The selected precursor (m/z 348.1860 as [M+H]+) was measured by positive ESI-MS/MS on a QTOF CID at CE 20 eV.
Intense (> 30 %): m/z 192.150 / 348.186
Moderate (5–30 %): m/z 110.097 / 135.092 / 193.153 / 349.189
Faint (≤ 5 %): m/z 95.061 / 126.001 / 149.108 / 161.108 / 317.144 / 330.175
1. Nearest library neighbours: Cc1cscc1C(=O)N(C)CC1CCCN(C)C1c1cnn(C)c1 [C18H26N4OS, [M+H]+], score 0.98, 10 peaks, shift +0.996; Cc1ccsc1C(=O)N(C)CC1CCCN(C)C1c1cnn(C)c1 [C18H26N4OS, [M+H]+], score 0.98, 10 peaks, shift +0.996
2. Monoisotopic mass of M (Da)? 347.1780
3. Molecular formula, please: C17H25N5OS
4. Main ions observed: 192.150 C11H18N3+, 135.092 C8H11N2+, 110.097 C7H12N+
5. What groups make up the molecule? amide; tertiary amine; piperidine; pyrazole
6. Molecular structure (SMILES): c1(C(=O)N(C)CC2CCCN(C)C2c2cnn(C)c2)csnc1C
